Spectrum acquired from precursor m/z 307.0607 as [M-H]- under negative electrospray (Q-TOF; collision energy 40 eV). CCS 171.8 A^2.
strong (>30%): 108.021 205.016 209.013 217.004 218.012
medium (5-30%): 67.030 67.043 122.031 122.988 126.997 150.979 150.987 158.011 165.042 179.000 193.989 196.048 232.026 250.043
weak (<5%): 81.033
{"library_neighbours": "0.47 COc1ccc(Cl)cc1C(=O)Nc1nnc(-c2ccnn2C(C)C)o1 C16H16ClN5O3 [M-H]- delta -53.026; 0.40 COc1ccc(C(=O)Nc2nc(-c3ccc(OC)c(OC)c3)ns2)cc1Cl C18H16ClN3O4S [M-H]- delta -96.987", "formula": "C13H13ClN4O3", "fragments": "232.026 C11H7ClN3O-, 218.012 C10H5ClN3O-, 205.016 C10H6ClN2O-, 165.042 C6H5N4O2-, 126.997 C6H4ClO-, 108.021 C4H2N3O-, 67.030 C3H3N2-", "smiles": "COc1cc(Cl)ccc1C(=O)Nc1ccn(CC(N)=O)n1", "name": "N-[1-(carbamoylmethyl)-1H-pyrazol-3-yl]-4-chloro-2-methoxybenzamide"}
